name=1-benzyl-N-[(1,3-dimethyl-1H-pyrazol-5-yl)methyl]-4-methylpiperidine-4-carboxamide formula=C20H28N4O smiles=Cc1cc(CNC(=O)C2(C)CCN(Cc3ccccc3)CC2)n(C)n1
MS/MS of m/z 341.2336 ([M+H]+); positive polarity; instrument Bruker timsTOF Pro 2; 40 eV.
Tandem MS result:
intense (> 30 %) at m/z 91.055.
moderate (5–30 %) at m/z 109.076; 188.144; 199.124; 216.141.
faint (≤ 5 %) at m/z 96.081; 98.097; 187.124.
Ion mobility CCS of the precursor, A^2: 185.2
